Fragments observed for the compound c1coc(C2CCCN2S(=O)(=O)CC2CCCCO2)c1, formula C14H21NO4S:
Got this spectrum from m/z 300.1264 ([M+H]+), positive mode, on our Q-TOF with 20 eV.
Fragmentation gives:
72.081:4 77.039:3 81.070:11 91.055:5 93.070:14 97.065:22 103.055:18 121.065:86 136.043:3 163.043:23 168.139:23 192.069:3 232.101:100 300.127:3
CCS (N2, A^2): 157.8
